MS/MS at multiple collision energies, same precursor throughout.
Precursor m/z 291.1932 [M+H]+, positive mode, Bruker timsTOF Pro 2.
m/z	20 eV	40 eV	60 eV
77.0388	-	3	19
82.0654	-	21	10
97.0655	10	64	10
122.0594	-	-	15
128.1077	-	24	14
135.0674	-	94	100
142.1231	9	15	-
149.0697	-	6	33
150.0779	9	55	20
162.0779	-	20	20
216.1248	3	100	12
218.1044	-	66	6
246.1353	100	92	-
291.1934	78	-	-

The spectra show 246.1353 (C12H16N5O+) as the strongest signal at low energy, with 135.0674 (C6H7N4+) taking its place at high energy.
Fragments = 246.1353 C12H16N5O+, 218.1044 C10H12N5O+, 216.1248 C11H14N5+, 162.0779 C7H8N5+, 150.0779 C6H8N5+, 142.1231 C8H16NO+, 135.0674 C6H7N4+, 128.1077 C7H14NO+
Formula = C14H22N6O
Smiles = Cc1nnc2ccc(NCC3(N(C)C)CCOCC3)nn12
